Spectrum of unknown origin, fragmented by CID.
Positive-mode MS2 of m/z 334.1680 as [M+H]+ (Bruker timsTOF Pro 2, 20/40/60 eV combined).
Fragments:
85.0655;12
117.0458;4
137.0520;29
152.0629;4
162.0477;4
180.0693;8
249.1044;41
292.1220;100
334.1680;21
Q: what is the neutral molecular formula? C16H20FN5O2. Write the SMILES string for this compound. CC1CCC(C(=O)Nc2ccc(-c3nnnn3C(C)C)c(F)c2)O1.
